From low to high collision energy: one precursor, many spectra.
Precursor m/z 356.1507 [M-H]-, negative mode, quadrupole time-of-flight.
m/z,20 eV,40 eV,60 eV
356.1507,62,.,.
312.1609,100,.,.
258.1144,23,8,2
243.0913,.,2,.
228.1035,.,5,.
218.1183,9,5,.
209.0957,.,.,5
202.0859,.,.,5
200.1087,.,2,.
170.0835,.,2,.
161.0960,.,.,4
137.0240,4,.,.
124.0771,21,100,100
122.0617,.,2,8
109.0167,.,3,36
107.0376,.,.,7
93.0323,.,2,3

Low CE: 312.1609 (C19H22NO3-) most intense. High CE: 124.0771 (C7H10NO-) most intense.
Formula	C20H23NO5
Name	2-methyl-5-{[N-methyl-1-(2-phenyloxan-3-yl)formamido]methyl}furan-3-carboxylic acid
Smiles	Cc1oc(CN(C)C(=O)C2CCCOC2c2ccccc2)cc1C(=O)O
